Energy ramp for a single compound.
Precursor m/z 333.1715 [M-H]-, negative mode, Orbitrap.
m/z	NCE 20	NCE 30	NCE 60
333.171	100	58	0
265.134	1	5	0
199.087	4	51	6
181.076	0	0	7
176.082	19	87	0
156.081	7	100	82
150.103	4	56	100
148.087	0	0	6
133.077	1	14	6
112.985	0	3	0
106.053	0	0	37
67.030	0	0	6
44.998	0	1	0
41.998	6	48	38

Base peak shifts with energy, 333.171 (C20H21N4O-) first, then 150.103 (C8H12N3-) at the top of the ramp.
Q: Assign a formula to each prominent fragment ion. 199.087 C12H11N2O-; 176.082 C9H10N3O-; 156.081 C11H10N-; 150.103 C8H12N3-; 133.077 C8H9N2-; 106.053 C6H6N2-; 41.998 CNO-
Determine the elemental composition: C20H22N4O
Which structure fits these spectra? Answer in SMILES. O=C(c1ccc(Cc2ccccc2)[nH]1)N1CCCCC1c1ncc[nH]1
